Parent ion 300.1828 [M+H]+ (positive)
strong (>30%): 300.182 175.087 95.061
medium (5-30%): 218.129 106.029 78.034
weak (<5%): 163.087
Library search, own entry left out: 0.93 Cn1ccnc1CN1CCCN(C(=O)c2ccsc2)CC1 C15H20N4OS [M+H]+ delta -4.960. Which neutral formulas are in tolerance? C16H21N5O (+3.1 ppm), C12H26FNO6 (+3.7 ppm), C11H27FN3O3P (-6.3 ppm); 15 CHNOPSFCl formulas within 10 ppm. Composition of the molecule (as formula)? C16H21N5O. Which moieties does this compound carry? amide; tertiary amine; pyridine; imidazole. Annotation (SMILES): C1CCN(Cc2nccn2C)CCN1C(=O)c1ccncc1. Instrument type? Bruker timsTOF Pro 2. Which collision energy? stepped 20/40/60 eV.
